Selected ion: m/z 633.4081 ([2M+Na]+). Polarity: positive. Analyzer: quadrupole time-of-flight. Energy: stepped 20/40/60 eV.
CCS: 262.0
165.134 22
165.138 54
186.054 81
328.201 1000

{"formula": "C17H27N3O2", "groups": "amide; tertiary amine; pyridine; pyrrolidine", "smiles": "CCOc1cccc(CC(=O)NCCN2CCCC2(C)C)n1"}
